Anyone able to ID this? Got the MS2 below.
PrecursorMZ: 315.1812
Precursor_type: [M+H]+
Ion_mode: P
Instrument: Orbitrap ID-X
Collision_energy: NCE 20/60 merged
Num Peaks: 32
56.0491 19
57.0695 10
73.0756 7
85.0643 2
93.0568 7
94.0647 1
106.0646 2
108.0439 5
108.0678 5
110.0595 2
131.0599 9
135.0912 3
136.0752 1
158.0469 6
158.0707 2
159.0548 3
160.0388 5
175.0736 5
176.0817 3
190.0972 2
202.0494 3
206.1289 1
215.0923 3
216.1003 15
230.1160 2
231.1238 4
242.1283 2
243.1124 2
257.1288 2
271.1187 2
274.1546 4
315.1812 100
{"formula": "C17H22N4O2", "groups": "amide, methoxy, aniline nitrogen, benzene ring, pyrimidine", "smiles": "COc1cc(Nc2ccc(NC(=O)CC(C)C)cc2)nc(C)n1"}
